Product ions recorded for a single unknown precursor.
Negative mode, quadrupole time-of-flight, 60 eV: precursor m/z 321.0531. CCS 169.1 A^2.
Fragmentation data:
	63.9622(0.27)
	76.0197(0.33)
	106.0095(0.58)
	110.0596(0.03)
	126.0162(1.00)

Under [M-H]-, neutral M equals 321.0531 + 1.0073 = 322.0604 Da.
Accurate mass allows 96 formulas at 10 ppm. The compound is C12H13F3N2O3S (+1.5 ppm, 6 rings plus double bonds).
Explained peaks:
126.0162 C6H2F2N-, loss of C6H10FNO3S
110.0596 C6H8NO-, loss of C6H4F3NO2S
106.0095 C6HFN-, loss of C6H11F2NO3S
76.0197 C5H2N-, loss of C7H10F3NO3S
63.9622 O2S-, loss of C12H12F3N2O
Cleavage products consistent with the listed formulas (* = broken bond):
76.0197 *c1cccc(*)n1
Verdict: CC1C(NC(=O)c2cccc(C(F)(F)F)n2)CCS1(=O)=O (formula C12H13F3N2O3S).
